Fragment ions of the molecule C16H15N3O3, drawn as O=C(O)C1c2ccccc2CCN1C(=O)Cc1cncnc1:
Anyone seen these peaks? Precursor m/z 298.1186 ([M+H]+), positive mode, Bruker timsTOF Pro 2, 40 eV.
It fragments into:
132.0813 : 100 | 139.0507 : 21 | 121.0403 : 21 | 94.0531 : 16 | 130.0655 : 14 | 95.0609 : 11 | 182.0966 : 9 | 105.0707 : 6 | 93.0453 : 6 | 117.0581 : 4 | 123.0557 : 4 | 210.0917 : 3 | 111.0561 : 2 | 115.0549 : 2 | 84.0450 : 2
Collision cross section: 174.3
